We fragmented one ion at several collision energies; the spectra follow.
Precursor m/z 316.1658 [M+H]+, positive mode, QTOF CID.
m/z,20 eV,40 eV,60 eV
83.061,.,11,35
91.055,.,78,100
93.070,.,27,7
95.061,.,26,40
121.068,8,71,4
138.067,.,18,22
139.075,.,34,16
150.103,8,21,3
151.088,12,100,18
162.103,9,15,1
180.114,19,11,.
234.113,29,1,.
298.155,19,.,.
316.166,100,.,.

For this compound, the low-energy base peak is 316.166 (C17H22N3O3+) and the high-energy base peak is 91.055 (C7H7+).
Molecular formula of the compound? C17H21N3O3. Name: N-[(2S,3S)-2-(1-methyl-1H-pyrazol-5-yl)oxolan-3-yl]-2-(4-methylphenoxy)acetamide. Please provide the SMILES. Cc1ccc(OCC(=O)NC2CCOC2c2ccnn2C)cc1.
